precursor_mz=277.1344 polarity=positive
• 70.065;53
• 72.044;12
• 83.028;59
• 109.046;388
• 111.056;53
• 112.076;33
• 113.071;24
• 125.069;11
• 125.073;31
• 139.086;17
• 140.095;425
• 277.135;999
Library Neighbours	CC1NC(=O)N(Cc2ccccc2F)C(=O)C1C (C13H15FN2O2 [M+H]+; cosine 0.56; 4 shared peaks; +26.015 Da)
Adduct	[M+H-CH3OH]+
Neutral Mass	308.1536
Candidate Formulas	C14H23F3N2S (-0.2 ppm), C16H21FN2O3 (-0.9 ppm), C11H22ClFN6O (+1.9 ppm), C14H21ClN6 (+5.6 ppm), C13H25ClN2O4 (+9.9 ppm); 26 CHNOPSFCl formulas within 10 ppm
Formula	C16H21FN2O3
Fragments	140.095 C7H12N2O+; 112.076 C6H10NO+; 109.046 C7H6F+; 70.065 C4H8N+
Rdbe	7
Smiles	COCCN1CCCN(C(=O)Cc2ccc(F)cc2)CC1=O
Instrument	Bruker timsTOF Pro 2
Collision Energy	stepped 20/40/60 eV
Ccs	157.8
